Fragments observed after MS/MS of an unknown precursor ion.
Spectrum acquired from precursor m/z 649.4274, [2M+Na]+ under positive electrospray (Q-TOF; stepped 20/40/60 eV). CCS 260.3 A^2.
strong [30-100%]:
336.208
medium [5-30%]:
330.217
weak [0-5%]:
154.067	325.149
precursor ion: C32H62N6NaO2S2+
fragments: 336.208 C16H31N3NaOS+, 154.067 C6H13NNaS+
formula: C16H31N3OS
rdbe: 3
name: 2-ethyl-N-[1-(2-methylpropyl)piperidin-4-yl]thiomorpholine-4-carboxamide
smiles: CCC1CN(C(=O)NC2CCN(CC(C)C)CC2)CCS1
